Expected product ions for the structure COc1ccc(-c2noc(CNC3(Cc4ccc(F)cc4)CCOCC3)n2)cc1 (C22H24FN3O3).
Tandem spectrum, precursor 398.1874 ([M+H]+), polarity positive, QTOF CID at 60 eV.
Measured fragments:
> 30 %: 109.0451 [C7H6F+]	149.0715
5–30 %: 77.0392	107.0495 [C7H7O+]	122.0606	127.0548 [C10H7+]	134.0555	146.0530 [C10H7F+]	147.0608 [C10H8F+]	160.0685 [C11H9F+]
≤ 5 %: 83.0295	133.0457 [C9H6F+]
CCS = 197.7
